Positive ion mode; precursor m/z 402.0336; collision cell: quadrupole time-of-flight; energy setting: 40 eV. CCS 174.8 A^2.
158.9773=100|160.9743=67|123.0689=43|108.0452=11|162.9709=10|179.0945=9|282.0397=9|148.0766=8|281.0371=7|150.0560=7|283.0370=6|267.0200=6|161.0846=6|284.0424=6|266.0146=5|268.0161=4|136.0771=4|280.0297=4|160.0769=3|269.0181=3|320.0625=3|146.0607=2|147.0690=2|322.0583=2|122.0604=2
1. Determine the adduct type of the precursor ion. [M+H]+
2. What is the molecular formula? C17H17Cl2NO4S
3. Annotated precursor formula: C17H18Cl2NO4S+
4. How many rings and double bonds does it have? 9
5. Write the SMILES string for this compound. COc1ccccc1NC(=O)C(C)S(=O)(=O)Cc1ccc(Cl)c(Cl)c1
